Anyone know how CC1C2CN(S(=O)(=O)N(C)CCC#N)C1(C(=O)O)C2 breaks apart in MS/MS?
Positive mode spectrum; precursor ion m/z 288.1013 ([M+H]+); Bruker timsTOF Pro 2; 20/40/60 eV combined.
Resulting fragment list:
peak | Product m/z | Abund
:--- | :--- | :---
1 | 94.0656 | 19
2 | 96.0810 | 14
3 | 122.0605 | 13
4 | 124.0763 | 15
5 | 135.0921 | 12
6 | 147.0231 | 14
7 | 163.0874 | 12
8 | 216.0447 | 18
9 | 227.0493 | 66
10 | 242.0964 | 15
11 | 270.0912 | 100
12 | 288.1022 | 22
CCS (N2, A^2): 152.4
